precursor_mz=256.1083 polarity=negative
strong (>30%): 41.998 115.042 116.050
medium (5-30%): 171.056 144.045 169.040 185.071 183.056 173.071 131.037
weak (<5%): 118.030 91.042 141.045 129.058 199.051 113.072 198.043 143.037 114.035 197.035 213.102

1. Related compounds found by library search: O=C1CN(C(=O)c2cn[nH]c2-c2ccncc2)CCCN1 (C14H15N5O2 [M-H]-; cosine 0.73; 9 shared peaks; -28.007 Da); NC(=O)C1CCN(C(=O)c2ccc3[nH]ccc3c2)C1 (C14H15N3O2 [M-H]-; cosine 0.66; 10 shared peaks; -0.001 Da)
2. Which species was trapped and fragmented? [M-H]-
3. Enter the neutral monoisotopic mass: 257.1164
4. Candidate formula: C14H15N3O2
5. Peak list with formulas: 171.056 C10H7N2O-, 144.045 C9H6NO-, 116.050 C8H6N-, 115.042 C8H5N-, 41.998 CNO-
6. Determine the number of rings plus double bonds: 9
7. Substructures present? amide; lactam; benzene ring; indole
8. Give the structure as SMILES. C1CNC(=O)CN(C(=O)c2ccc3cc[nH]c3c2)C1
9. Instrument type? Orbitrap ID-X
10. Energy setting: 60% (normalized)
